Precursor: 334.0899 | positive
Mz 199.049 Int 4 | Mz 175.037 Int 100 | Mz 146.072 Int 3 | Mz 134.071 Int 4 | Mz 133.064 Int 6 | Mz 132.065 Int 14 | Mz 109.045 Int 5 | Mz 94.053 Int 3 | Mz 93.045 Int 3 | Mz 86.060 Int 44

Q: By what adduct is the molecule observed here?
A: [M+H]+
Q: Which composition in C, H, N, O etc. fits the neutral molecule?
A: C14H14F3NO5
Q: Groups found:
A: carboxylic acid, amide, benzene ring, morpholine, trifluoromethyl
Q: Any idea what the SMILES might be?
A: c1(CC(=O)N2CCOC(C(=O)O)C2)ccc(OC(F)(F)F)cc1
Q: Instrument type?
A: Bruker timsTOF Pro 2
Q: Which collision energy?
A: 40 eV
Q: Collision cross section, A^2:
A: 171.0
